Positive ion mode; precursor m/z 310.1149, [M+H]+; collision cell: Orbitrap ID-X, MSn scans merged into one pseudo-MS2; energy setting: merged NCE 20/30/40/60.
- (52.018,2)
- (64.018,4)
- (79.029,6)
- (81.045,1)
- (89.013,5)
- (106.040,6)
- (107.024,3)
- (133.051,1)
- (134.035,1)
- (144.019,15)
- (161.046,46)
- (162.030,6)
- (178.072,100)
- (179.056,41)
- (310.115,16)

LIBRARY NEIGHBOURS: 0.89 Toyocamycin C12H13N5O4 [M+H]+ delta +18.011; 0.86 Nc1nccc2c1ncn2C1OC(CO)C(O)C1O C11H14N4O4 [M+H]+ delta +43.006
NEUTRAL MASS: 309.1073
CANDIDATE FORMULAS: C18H13F2N3 (-0.4 ppm), C12H15N5O5 (+1.0 ppm), C9H16FN5O6 (-2.7 ppm), C15H14F3N3O (-4.1 ppm), C14H22Cl2FNO (+4.5 ppm); 19 CHNOPSFCl formulas within 5 ppm
FORMULA: C12H15N5O5
FRAGMENTS: 178.072 C7H8N5O+, 161.046 C7H5N4O+, 144.019 C7H2N3O+
SMILES: NC(=O)c1cn(C2OC(CO)C(O)C2O)c2ncnc(N)c12
NAME: sangivamycin
